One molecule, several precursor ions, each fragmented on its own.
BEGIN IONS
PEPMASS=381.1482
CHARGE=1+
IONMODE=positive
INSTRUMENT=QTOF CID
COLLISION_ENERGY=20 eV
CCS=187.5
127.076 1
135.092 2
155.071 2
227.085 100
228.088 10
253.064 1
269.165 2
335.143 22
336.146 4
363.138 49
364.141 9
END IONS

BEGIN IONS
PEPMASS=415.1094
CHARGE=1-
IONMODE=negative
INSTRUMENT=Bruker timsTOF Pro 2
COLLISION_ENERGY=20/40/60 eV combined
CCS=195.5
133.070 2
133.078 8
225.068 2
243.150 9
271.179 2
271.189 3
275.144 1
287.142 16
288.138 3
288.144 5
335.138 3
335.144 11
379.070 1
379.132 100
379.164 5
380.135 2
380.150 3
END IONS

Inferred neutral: 380.1409 from 381.1482 as [M+H]+; 380.1400 from 415.1094 as [M+Cl]-
{"formula": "C18H24N2O5S", "fragments": "from the [M+Cl]- precursor, 379.132 C18H23N2O5S-, 335.144 C17H23N2O3S-, 243.150 C15H19N2O-", "smiles": "c1cc(C)c(N2CCCS2(=O)=O)cc1NC(=O)C1CCCC(C(=O)O)C1"}
